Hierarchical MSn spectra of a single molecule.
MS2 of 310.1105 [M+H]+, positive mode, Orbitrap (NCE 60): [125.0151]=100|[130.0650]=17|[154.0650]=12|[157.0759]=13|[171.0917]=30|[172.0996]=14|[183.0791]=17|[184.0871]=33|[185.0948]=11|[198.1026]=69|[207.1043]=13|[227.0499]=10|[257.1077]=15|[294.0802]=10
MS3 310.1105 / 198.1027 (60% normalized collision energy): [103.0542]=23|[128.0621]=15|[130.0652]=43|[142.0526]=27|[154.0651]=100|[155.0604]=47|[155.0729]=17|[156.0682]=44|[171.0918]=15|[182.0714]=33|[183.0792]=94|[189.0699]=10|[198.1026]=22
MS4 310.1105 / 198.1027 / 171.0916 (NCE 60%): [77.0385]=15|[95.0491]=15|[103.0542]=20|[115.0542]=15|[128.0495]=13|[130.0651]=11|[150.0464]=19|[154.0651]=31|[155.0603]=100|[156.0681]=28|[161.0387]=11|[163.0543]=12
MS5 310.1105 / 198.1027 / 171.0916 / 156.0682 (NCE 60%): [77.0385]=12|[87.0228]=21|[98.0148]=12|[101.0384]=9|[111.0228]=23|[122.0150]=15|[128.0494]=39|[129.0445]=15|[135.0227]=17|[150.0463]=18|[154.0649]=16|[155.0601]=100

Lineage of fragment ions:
C18H17ClN3+, minus C6H5Cl gives C12H12N3+, minus CHN gives C11H11N2+, minus CH3 gives C10H8N2+
Formula: C18H16ClN3
Smiles: Cc1cc2n(n1)C(c1ccc(Cl)cc1)Nc1c(C)cccc1-2
Name: 5-(4-chlorophenyl)-2,7-dimethyl-5,6-dihydropyrazolo[1,5-c]quinazoline
